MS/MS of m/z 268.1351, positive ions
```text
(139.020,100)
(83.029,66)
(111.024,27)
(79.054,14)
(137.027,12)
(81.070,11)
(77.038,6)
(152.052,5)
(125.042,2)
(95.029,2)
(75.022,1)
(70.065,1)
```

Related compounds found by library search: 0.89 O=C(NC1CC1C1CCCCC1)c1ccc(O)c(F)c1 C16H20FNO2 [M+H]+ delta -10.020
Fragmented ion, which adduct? [M+H]+
Monoisotopic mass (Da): 267.1271
Neutral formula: C14H18FNO3
Annotated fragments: 139.020 C7H4FO2+; 111.024 C6H4FO+; 83.029 C5H4F+
Diagnostic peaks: 77.038 = phenyl
Structure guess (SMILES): CN(C(=O)c1ccc(O)cc1F)C1CCC(O)CC1
Instrument: Bruker timsTOF Pro 2
CE: 60 eV
CCS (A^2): 160.8
